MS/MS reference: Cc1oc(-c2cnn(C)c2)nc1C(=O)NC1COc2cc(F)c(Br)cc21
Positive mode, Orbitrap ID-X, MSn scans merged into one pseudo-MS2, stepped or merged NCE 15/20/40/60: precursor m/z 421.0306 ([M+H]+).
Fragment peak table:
major, >30%: 208.072 120.056 207.088
moderate, 5-30%: 162.066 148.051 93.045 136.032 43.029
